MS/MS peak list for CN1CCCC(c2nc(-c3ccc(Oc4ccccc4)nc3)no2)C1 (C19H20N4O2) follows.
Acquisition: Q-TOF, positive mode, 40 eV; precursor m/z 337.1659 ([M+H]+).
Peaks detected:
+ [below 5%]: 118.0407 [C6H4N3+], 142.0662 [C10H8N+], 240.0777 [C13H10N3O2+]
++ [5-30%]: 84.0820 [C5H10N+], 126.0920, 224.0825 [C13H10N3O+]
+++ [above 30% of base peak]: 98.0973 [C6H12N+], 212.0827 [C12H10N3O+]
